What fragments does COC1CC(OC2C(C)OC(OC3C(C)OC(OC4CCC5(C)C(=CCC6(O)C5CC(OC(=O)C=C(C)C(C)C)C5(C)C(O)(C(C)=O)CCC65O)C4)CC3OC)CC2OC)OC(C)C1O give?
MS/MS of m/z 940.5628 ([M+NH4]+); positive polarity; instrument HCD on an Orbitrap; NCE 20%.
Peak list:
strong (>30%): 97.0644 145.0855
medium (5-30%): 69.0331 95.0488 113.0592 239.1271 257.1394 309.1844 327.1954 345.2059
weak (<5%): 162.1125
